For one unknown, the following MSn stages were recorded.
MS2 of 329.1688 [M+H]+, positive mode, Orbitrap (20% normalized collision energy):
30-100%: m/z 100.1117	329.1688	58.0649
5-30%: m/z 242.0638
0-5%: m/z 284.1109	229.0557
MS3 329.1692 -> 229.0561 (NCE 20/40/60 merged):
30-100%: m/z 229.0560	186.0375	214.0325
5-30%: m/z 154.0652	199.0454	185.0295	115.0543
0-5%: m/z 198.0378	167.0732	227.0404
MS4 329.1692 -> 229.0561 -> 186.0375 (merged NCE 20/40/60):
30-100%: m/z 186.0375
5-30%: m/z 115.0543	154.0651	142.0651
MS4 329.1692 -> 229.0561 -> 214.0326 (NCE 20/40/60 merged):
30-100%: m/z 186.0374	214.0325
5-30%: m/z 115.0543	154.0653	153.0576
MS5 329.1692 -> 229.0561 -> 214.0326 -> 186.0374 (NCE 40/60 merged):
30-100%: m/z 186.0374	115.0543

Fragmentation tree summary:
C19H25N2OS+ -(C6H14N)-> C13H11NOS+ -(C2H3O)-> C11H8NS+
C19H25N2OS+ -(C6H14N)-> C13H11NOS+ -(CH3)-> C12H8NOS+ -(CO)-> C11H8NS+
1. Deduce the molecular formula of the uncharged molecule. C19H24N2OS
2. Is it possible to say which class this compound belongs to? Phenothiazines
3. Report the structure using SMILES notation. COc1ccc2c(c1)N(CC(C)CN(C)C)c1ccccc1S2
4. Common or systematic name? Levomepromazine
